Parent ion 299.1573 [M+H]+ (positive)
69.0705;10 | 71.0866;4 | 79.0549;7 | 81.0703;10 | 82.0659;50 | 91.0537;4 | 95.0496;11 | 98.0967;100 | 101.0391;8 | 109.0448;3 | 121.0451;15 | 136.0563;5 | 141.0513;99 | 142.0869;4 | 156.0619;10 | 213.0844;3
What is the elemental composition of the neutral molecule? C15H20F2N2O2. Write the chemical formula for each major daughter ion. 141.0513 C8H7F2+; 98.0967 C6H12N+; 82.0659 C5H8N+. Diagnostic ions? 91.0537 = benzyl/tropylium. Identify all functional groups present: alcohol; urea; benzene ring; piperidine; aryl fluoride. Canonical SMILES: c1cc(CCNC(=O)N2CCC(C)(O)CC2)cc(F)c1F. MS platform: Bruker timsTOF Pro 2. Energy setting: 40 eV. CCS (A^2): 166.4.
